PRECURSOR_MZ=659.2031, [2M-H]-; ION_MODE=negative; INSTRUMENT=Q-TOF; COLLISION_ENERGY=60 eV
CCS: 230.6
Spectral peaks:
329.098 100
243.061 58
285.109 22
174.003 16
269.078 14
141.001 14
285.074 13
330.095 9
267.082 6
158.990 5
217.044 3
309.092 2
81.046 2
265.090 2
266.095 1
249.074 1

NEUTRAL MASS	330.1050
FORMULA	C14H19FN2O4S
PRECURSOR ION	C28H37F2N4O8S2-
FRAGMENTS	329.098 C14H18FN2O4S-, 243.061 C10H12FN2O2S-, 217.044 C11H9N2OS-, 174.003 C6H5FNO2S-, 141.001 C6H5O2S-
RDBE	6
SMILES	O=C(O)CCCN1CCN(S(=O)(=O)c2ccccc2F)CC1
